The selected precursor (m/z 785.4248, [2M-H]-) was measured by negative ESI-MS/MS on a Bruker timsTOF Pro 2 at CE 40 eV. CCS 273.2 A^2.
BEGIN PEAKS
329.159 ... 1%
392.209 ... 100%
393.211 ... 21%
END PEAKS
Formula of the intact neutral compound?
C22H27N5O2
Annotate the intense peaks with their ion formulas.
392.209 C22H26N5O2-
